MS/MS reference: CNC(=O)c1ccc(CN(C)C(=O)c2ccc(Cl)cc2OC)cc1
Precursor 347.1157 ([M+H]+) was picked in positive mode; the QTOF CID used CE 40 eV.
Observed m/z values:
107.0497	31	C7H7O+
111.0002	25	C6H4Cl+
118.0425	26
120.0812	999	C8H10N+
125.9878	29	C6H3ClO+
148.0765	319	C9H10NO+
169.0059	488	C8H6ClO2+
182.0370	42	C9H9ClNO+
